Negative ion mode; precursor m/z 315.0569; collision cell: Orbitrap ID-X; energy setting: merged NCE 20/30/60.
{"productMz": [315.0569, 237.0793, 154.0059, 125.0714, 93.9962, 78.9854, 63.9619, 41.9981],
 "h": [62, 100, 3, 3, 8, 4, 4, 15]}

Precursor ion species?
[M-H]-
Provide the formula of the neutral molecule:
C13H17ClN2O3S
Compound:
3-chloro-N-(1-methylsulfonylpiperidin-3-yl)benzamide
What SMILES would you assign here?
CS(=O)(=O)N1CCCC(NC(=O)c2cccc(Cl)c2)C1
